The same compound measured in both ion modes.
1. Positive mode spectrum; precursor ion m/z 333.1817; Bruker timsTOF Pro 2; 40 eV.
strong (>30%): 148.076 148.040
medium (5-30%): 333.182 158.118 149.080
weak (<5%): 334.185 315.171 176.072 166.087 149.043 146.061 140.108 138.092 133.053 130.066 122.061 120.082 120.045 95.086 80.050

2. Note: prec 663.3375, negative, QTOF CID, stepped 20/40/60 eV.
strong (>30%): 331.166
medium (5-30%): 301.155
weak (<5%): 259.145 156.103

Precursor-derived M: 332.1744 from 333.1817 as [M+H]+; 332.1724 from 663.3375 as [2M-H]-.
Q: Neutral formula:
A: C18H24N2O4
Q: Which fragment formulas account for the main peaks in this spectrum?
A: from the [2M-H]- precursor, 331.166 C18H23N2O4-, 301.155 C17H21N2O3-, 259.145 C15H19N2O2-, 156.103 C8H14NO2-
Q: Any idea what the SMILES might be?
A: O=C(O)CCC1CCN(C(=O)C2CCOC2c2ccncc2)CC1
